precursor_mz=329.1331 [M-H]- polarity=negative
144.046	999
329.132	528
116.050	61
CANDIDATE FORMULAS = C12H21F3N2O5 (+0.4 ppm), C18H22N2O2S (+0.5 ppm), C18H19F5 (-1.0 ppm); 59 CHNOPSFCl formulas within 10 ppm
FORMULA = C18H22N2O2S
FRAGMENTS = 144.046 C9H6NO-; 116.050 C8H6N-
RDBE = 9
SMILES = CCSC1CCCC(NC(=O)c2cc3ccccc3c(=O)[nH]2)C1
INSTRUMENT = Bruker timsTOF Pro 2
COLLISION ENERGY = stepped 20/40/60 eV
CCS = 192.6
